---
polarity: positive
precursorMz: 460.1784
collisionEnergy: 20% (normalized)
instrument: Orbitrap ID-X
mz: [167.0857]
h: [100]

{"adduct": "[M+H]+", "candidate_formulas": "C27H26ClN3O2 (-0.5 ppm), C16H28ClF2N5O6 (+3.3 ppm), C14H24F3N7O7 (+4.8 ppm); 110 CHNOPSFCl formulas within 5 ppm", "formula": "C27H26ClN3O2", "precursor_ion": "C27H27ClN3O2+", "fragments": "167.0857 C13H11+", "smiles": "c1(C(c2ccccc2)N2CCN(C3CC(=O)N(c4ccccc4Cl)C3=O)CC2)ccccc1"}
